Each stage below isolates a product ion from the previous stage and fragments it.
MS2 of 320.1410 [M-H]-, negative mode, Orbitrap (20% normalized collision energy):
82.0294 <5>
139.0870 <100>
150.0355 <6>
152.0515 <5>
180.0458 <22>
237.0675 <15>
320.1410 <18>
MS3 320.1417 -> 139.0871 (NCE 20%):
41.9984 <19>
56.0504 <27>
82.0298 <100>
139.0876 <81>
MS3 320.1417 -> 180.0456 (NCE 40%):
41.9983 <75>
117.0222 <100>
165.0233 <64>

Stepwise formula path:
C16H19FN3O3- -(C9H8FNO2)-> C7H11N2O-
1. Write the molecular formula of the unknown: C16H20FN3O3
2. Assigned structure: COc1cc(F)cc(CNC(=O)N2CCN(C3CC3)C(=O)C2)c1
